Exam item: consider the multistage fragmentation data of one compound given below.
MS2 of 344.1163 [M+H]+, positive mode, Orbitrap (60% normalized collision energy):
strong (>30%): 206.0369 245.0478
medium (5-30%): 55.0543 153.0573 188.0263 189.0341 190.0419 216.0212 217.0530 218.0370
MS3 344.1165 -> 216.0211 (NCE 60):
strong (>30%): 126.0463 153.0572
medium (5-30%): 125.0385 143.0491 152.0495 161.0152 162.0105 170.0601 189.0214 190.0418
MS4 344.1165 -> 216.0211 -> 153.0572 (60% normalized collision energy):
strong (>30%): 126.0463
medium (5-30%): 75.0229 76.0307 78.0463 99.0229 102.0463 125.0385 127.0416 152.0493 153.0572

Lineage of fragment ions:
C18H19ClN3O2+ -(C6H12N2O)-> C12H7ClNO+ -(CClO)-> C11H7N+
Which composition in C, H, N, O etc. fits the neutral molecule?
C18H18ClN3O2
Annotated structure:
O=C(CNC(=O)c1cncc(-c2ccc(Cl)cc2)c1)NCC1CC1
